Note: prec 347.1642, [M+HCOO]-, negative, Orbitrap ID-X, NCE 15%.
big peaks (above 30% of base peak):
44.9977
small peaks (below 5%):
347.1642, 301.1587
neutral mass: 302.1664
formula: C14H26N2O3S
precursor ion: C15H27N2O5S-
groups: amide, sulfonamide, pyrrolidine
name: N-[(1-methanesulfonylpyrrolidin-3-yl)methyl]-2,2,3,3-tetramethylcyclopropane-1-carboxamide
smiles: O=C(NCC1CCN(S(C)(=O)=O)C1)C1C(C)(C)C1(C)C
